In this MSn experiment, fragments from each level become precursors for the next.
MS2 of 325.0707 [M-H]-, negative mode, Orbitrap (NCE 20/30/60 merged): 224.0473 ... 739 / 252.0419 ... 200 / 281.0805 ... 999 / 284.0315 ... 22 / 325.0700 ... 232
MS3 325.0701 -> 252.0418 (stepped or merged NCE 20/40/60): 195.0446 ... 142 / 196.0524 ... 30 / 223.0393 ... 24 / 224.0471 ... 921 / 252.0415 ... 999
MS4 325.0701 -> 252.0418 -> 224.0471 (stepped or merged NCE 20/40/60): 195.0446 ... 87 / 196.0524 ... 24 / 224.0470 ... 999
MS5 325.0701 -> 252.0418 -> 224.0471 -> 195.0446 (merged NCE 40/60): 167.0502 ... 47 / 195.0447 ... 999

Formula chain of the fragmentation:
C18H13O6- -(C3H5O2)-> C15H8O4- -(CO)-> C14H8O3- -(CHO)-> C13H7O2-
- Which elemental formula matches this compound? C18H14O6
- Chemical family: Anthracenes / Anthracenecarboxylic acids and derivatives
- Give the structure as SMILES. CCCc1c(C(=O)O)cc2c(c1O)C(=O)c1c(O)cccc1C2=O
